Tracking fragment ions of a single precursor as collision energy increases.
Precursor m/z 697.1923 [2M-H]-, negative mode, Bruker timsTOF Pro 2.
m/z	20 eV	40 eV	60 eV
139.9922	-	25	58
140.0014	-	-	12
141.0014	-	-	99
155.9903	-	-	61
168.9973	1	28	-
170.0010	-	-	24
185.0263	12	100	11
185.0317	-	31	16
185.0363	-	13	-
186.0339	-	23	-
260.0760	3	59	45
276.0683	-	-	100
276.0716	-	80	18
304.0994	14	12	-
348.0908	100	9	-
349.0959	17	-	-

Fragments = 348.0908 C17H18NO5S-, 260.0760 C14H14NO2S-, 185.0263 C8H9O3S-, 168.9973 C7H5O3S-, 141.0014 C6H5O2S-, 139.9922 C6H4O2S-
Formula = C17H19NO5S
Smiles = CCOc1ccc(S(=O)(=O)N(C)c2ccc(C)cc2)cc1C(=O)O
